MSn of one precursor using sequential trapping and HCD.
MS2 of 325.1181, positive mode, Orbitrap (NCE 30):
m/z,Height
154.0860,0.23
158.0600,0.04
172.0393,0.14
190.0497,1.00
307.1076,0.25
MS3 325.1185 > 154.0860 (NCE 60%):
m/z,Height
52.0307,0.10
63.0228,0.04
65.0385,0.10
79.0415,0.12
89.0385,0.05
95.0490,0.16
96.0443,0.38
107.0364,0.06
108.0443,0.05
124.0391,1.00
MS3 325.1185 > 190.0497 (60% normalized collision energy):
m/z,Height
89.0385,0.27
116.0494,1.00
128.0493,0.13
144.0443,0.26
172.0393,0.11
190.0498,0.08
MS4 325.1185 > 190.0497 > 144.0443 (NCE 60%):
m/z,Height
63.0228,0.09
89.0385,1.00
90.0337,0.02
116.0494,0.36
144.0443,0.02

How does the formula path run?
C18H17N2O4+ -(C10H5NO2)-> C8H12NO2+
{"adduct": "[M+H]+", "formula": "C18H16N2O4", "name": "N-(2,4-dimethoxyphenyl)-4-hydroxyquinoline-3-carboxamide", "smiles": "COc1ccc(NC(=O)c2c[nH]c3ccccc3c2=O)c(OC)c1"}
